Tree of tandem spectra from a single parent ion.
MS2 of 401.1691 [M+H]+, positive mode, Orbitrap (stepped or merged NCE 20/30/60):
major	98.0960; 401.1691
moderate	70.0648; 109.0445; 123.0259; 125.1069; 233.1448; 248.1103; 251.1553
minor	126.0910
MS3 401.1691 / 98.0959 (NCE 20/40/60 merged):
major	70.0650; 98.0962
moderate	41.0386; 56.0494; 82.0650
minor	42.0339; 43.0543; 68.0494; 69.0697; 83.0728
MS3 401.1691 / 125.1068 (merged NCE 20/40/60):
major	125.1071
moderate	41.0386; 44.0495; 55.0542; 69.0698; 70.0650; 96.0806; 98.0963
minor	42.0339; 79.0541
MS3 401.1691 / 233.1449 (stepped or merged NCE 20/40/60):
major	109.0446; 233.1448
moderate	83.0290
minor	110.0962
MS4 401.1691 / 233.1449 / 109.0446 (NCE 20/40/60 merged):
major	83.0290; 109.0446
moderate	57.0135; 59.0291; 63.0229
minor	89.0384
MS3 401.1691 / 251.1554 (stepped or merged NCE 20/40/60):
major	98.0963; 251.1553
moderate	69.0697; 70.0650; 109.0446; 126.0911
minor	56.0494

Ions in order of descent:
C22H26FN2O2S+, minus C16H14FNO2S gives C6H12N+
C22H26FN2O2S+, minus C15H13FO2S gives C7H13N2+
C22H26FN2O2S+, minus C8H8O2S gives C14H18FN2+, minus C7H12N2 gives C7H6F+
C22H26FN2O2S+, minus C8H6OS gives C14H20FN2O+
1. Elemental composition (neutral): C22H25FN2O2S
2. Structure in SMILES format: CC1(C(=O)NCc2cccc(F)c2)CCCN(C(=O)CSc2ccccc2)C1
3. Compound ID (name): N-[(3-FLUOROPHENYL)METHYL]-3-METHYL-1-[2-(PHENYLSULFANYL)ACETYL]PIPERIDINE-3-CARBOXAMIDE
